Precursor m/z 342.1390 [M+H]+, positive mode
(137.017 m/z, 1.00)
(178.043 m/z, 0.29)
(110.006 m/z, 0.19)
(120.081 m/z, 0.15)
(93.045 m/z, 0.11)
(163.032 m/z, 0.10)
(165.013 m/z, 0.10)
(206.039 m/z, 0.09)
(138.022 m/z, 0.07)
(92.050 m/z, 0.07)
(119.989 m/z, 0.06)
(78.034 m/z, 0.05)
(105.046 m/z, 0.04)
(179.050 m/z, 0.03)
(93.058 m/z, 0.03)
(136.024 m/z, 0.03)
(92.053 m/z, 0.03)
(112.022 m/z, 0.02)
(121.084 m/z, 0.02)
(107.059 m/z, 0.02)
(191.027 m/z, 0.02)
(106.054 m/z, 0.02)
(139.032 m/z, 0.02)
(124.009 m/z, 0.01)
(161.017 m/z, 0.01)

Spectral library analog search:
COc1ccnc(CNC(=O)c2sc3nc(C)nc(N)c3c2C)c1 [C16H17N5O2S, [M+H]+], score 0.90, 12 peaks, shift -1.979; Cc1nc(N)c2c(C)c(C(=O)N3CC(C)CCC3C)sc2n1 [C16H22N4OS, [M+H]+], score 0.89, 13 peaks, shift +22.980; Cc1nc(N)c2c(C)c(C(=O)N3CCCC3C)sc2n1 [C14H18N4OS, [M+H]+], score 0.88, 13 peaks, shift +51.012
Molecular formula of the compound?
C17H19N5OS
Label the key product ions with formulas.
178.043 C8H8N3S+, 163.032 C8H7N2S+, 120.081 C8H10N+
Elucidated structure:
CCC(NC(=O)c1sc2nc(C)nc(N)c2c1C)c1ccccn1
Instrument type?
Bruker timsTOF Pro 2
Which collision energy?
60 eV
Collision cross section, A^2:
185.7
